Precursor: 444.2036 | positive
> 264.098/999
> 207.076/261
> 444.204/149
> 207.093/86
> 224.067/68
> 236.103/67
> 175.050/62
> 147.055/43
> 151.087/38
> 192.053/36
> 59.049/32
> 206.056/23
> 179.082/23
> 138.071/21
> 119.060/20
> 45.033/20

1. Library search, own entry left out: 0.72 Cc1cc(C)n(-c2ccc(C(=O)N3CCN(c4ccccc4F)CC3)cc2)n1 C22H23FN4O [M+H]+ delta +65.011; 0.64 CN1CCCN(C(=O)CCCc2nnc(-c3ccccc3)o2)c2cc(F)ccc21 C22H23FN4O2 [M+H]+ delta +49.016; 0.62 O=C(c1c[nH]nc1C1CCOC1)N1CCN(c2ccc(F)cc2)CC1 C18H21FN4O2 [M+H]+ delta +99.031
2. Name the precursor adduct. [M+H]+
3. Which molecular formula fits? C22H26FN5O4
4. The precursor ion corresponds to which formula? C22H27FN5O4+
5. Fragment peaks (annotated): 264.098 C12H14N3O4+, 207.093 C11H12FN2O+, 207.076 C10H11N2O3+
6. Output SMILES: COCCn1c(C(=O)N2CCN(c3ccccc3F)CC2)cc2c(=O)n(C)c(=O)n(C)c21
7. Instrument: Orbitrap ID-X
8. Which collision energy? merged NCE 20/30/60
